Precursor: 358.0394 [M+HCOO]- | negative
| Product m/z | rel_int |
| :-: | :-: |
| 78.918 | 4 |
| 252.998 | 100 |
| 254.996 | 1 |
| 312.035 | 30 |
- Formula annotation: C12H16BrN3O2
- What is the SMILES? NC(=O)CC1(O)CCCN(c2cncc(Br)c2)C1
- Instrument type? Bruker timsTOF Pro 2
- Which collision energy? 20 eV
- Collision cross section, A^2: 171.8
